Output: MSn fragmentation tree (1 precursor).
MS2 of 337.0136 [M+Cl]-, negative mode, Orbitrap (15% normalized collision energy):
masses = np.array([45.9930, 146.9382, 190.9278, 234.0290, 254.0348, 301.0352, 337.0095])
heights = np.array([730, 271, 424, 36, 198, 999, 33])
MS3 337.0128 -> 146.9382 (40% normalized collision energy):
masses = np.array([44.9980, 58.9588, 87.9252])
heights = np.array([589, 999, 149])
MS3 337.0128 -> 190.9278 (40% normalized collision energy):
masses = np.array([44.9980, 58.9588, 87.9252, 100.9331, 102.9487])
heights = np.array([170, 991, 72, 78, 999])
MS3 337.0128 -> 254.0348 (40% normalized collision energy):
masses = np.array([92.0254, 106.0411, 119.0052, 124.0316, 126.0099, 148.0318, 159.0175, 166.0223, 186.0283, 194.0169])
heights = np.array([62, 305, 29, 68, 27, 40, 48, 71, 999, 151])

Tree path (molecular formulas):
C8H7ClF5N4O3- -(ClH2NO2)-> C8H5F5N3O-
1. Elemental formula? C8H7F5N4O3
2. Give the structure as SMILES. O=C(Cn1ccnc1[N+](=O)[O-])NCC(F)(F)C(F)(F)F
3. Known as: EF-5
